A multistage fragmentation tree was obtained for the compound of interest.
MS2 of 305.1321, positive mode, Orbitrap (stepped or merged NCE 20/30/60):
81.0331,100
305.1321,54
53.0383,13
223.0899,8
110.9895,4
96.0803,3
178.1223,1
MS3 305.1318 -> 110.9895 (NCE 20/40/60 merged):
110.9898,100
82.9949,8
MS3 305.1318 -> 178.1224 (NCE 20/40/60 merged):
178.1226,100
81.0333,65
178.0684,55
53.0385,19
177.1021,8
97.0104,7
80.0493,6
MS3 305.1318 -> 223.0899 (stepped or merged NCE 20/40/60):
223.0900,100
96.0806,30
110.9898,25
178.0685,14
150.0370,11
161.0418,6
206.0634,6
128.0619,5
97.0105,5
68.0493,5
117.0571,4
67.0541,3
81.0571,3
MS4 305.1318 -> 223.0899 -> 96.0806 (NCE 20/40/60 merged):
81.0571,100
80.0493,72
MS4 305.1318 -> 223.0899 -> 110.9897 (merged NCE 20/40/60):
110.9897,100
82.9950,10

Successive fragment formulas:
C16H21N2O2S+ -(C11H18N2O)-> C5H3OS+
C16H21N2O2S+ -(C5H5NOS)-> C11H16NO+
C16H21N2O2S+ -(C5H6O)-> C11H15N2OS+ -(C5H5NOS)-> C6H10N+
C16H21N2O2S+ -(C5H6O)-> C11H15N2OS+ -(C6H12N2)-> C5H3OS+
1. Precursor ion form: [M+H]+
2. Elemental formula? C16H20N2O2S
3. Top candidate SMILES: O=C(NCC1CCN(Cc2ccco2)CC1)c1cccs1
